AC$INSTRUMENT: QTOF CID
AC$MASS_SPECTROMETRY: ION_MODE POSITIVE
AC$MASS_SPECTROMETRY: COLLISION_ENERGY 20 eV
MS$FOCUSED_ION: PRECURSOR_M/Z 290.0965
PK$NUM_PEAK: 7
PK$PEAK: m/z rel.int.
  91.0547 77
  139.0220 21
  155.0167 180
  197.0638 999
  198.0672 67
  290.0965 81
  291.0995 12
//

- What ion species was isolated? [M+H]+
- Mass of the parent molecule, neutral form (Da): 289.0885
- Possible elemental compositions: C14H15N3O2S (+2.5 ppm), C10H15N3O7 (-6.1 ppm), C9H15F4N3OS (+7.0 ppm), C6H14ClF2N7O2 (+9.2 ppm); 38 CHNOPSFCl formulas within 10 ppm
- Formula: C14H15N3O2S
- Assign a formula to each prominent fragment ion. 197.0638 C10H13O2S+, 155.0167 C7H7O2S+, 91.0547 C7H7+
- Neutral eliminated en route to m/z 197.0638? C4H3N3
- Translate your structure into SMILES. c1cc(C)cc(S(=O)(=O)CCCn2ccnc2C#N)c1
